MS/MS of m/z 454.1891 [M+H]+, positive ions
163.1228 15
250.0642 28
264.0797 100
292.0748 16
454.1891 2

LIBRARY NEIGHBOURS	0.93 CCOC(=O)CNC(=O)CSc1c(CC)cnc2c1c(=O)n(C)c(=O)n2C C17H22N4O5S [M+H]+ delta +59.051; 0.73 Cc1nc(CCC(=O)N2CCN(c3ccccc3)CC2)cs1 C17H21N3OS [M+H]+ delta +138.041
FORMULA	C23H27N5O3S
FRAGMENTS	292.0748 C13H14N3O3S+; 264.0797 C12H14N3O2S+; 250.0642 C11H12N3O2S+
SMILES	CCc1cnc2c(c1SCC(=O)N1CCN(c3ccccc3)CC1)c(=O)n(C)c(=O)n2C
INSTRUMENT	Orbitrap ID-X
COLLISION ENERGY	NCE 30
